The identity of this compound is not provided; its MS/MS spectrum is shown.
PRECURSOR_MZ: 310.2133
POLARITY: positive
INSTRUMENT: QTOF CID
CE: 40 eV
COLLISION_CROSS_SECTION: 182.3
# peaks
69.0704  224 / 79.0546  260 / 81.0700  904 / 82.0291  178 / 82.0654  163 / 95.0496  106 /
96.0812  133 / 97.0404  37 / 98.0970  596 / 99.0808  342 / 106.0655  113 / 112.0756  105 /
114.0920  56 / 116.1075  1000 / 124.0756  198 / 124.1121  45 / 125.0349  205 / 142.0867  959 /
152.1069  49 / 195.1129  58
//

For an [M+H]+ ion, the uncharged species has mass 310.2133 - 1.0073 = 309.2060 Da.
Neutral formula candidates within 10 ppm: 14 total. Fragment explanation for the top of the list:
C9H27N9OS +0.3 ppm, 80%
C16H27N3O3 +2.5 ppm, 100%
C9H24FN9O2 +7.5 ppm, 80%
Scoring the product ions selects C16H27N3O3 (mass error +2.5 ppm, RDBE 5).
Explaining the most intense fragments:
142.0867 C7H12NO2+, loss of C9H16N2O
116.1075 C6H14NO+, loss of C10H14N2O2
99.0808 C6H11O+, loss of C10H17N3O2
98.0970 C6H12N+, loss of C10H16N2O3
81.0700 C6H9+, loss of C10H19N3O3
Candidate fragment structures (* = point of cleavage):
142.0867 *C(=O)N1CCC(CO)CC1
116.1075 *N1CCC(CO)CC1
99.0808 *CCC(CO)CC*
98.0970 *CC1CCN(*)CC1
The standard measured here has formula C16H27N3O3 and structure CCC(CC)c1cc(CNC(=O)N2CCC(CO)CC2)on1.
